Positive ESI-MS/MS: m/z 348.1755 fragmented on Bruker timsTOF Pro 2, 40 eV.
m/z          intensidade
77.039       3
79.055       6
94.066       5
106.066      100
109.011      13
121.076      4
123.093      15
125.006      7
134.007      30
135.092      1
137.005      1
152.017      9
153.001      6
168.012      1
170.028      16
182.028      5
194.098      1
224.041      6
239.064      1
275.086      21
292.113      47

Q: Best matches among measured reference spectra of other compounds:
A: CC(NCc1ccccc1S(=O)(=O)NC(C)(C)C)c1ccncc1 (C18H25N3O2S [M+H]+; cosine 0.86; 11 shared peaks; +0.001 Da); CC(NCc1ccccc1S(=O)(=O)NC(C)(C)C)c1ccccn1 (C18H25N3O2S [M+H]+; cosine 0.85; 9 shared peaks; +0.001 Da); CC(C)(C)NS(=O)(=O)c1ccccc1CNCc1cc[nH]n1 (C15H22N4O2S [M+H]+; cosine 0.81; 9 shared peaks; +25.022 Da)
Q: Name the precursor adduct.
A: [M+H]+
Q: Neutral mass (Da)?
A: 347.1667
Q: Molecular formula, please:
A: C18H25N3O2S
Q: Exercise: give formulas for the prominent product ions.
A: 292.113 C14H18N3O2S+; 275.086 C14H15N2O2S+; 170.028 C7H8NO2S+; 152.017 C7H6NOS+; 134.007 C7H4NS+; 123.093 C7H11N2+; 109.011 C6H5S+; 106.066 C7H8N+
Q: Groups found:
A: secondary amine; sulfonamide; benzene ring; pyridine
Q: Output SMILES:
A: Cc1cccnc1CNCc1ccccc1S(=O)(=O)NC(C)(C)C
